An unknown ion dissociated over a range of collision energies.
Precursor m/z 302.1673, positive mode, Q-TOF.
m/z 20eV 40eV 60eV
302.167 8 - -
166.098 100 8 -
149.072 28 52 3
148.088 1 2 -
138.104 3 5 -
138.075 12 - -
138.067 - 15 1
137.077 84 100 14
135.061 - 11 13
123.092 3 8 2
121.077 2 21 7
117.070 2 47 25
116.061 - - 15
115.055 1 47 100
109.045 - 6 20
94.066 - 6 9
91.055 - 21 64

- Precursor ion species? [M+H]+
- Label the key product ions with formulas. 166.098 C8H12N3O+, 149.072 C8H9N2O+, 138.067 C6H8N3O+, 137.077 C9H10F+, 135.061 C9H8F+, 117.070 C9H9+, 109.045 C7H6F+
- Which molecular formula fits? C17H20FN3O
- Give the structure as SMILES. C1CC1c1nn(C)cc1C(=O)NC(C)c1ccc(C)c(F)c1
